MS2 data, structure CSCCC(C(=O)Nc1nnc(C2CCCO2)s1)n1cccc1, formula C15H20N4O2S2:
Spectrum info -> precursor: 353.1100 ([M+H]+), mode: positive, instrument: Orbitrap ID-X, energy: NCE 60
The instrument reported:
# HIGH (>30%)
61.0103 / 106.0646
# MID (5-30%)
71.0487
# LOW (<5%)
79.0538 / 96.0439
